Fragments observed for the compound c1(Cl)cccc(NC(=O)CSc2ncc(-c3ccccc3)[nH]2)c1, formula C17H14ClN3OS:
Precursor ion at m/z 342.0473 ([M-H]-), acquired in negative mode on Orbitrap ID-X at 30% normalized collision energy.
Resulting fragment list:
Large, >30%: [215.0274]
Medium, 5-30%: [126.0108, 187.0326]
Small, <5%: [143.0607, 174.0249]
